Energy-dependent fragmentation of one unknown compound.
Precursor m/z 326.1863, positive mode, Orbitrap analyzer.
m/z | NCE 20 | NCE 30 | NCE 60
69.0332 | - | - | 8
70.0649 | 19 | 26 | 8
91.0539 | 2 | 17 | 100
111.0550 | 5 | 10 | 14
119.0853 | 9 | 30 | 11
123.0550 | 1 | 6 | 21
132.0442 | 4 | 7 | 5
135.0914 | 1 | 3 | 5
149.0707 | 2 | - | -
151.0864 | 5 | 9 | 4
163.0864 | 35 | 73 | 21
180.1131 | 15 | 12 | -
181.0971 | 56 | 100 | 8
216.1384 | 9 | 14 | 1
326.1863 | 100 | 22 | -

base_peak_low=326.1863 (C19H24N3O2+); base_peak_high=91.0539 (C7H7+)
Q: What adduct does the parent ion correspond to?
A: [M+H]+
Q: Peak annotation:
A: 216.1384 C14H18NO+, 180.1131 C9H14N3O+, 163.0864 C9H11N2O+, 123.0550 C6H7N2O+, 119.0853 C9H11+, 111.0550 C5H7N2O+, 91.0539 C7H7+, 70.0649 C4H8N+
Q: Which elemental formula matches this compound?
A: C19H23N3O2
Q: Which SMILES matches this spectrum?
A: CCC(C(=O)N1CC(Cn2nc(C)ccc2=O)C1)c1ccccc1
